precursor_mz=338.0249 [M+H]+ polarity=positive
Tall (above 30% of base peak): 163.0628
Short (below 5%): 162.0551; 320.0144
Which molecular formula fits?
C15H12ClNO4S
RDB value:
10
Structural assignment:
c1(C(=O)O)cccc2c1N(S(=O)(=O)c1ccccc1Cl)CC2
Instrument:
Orbitrap ID-X
Which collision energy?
NCE 15%
